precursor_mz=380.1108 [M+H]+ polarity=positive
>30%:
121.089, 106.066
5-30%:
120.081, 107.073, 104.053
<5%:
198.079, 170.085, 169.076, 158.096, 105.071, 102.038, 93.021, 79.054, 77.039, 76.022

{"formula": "C17H21N3O3S2", "fragments": "121.089 C8H11N+, 120.081 C8H10N+, 107.073 C7H9N+, 106.066 C7H8N+, 104.053 C4H10NS+", "smiles": "Cc1ccc(NC(=O)c2cc(S(=O)(=O)N3CCSCC3)c[nH]2)cc1C", "instrument": "Bruker timsTOF Pro 2", "collision_energy": "60 eV", "ccs": "201.3"}
